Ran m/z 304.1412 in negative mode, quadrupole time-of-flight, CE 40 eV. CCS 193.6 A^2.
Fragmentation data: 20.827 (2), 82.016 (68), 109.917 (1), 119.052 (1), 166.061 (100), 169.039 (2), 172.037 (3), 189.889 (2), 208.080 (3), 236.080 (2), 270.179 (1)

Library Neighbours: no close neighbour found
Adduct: [M-H]-
Formula: C14H19N5O3
Fragments: 166.061 C7H8N3O2-
Smiles: CCn1cc(C(=O)NC2COCC2Oc2cn[nH]c2)c(C)n1
Name: 1-ethyl-3-methyl-N-[(3S,4S)-4-(1H-pyrazol-4-yloxy)oxolan-3-yl]-1H-pyrazole-4-carboxamide
